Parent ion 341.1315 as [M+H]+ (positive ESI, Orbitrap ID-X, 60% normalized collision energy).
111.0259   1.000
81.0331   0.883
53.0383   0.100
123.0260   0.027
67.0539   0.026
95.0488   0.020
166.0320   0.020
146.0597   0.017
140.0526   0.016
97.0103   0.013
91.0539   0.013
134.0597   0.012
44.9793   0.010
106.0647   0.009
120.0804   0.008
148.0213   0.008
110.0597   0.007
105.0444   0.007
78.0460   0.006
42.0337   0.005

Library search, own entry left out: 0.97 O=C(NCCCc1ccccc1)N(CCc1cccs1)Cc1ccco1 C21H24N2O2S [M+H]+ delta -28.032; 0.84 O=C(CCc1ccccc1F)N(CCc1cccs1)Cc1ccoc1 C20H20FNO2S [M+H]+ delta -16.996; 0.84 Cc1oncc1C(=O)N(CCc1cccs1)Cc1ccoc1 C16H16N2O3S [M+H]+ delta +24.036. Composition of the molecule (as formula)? C19H20N2O2S. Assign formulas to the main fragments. 111.0259 C6H7S+; 81.0331 C5H5O+; 53.0383 C4H5+. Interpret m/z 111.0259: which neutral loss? C13H14N2O2. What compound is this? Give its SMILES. Cc1ccccc1NC(=O)N(CCc1cccs1)Cc1ccco1.
